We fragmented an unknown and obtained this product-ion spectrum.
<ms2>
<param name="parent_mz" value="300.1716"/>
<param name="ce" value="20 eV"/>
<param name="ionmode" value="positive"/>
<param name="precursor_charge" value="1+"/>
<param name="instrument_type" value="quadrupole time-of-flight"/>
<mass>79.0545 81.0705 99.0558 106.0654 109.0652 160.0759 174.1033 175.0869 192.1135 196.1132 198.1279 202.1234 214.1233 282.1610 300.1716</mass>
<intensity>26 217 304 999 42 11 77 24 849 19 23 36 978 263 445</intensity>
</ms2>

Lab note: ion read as [M+H]+, so M = 300.1716 - 1.0073 = 299.1643 Da.
How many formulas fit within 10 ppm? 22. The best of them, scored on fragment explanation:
C8H23FN7O2P +2.8 ppm, 72%
C17H21N3O2 +3.2 ppm, 100%
C10H18FN9O +8.3 ppm, 93%
Most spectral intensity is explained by C17H21N3O2; it sits at +3.2 ppm with RDBE 9.
The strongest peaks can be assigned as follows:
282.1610 C17H20N3O+, loss of water (H2O)
214.1233 C14H16NO+, loss of C3H6N2O
192.1135 C10H14N3O+, loss of C7H8O
106.0654 C7H8N+, loss of C10H14N2O2
99.0558 C4H7N2O+, loss of C13H15NO
Solution: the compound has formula C17H21N3O2 and SMILES C1C=CCC(C(=O)Nc2ccccc2CN2CCNC2=O)C1.
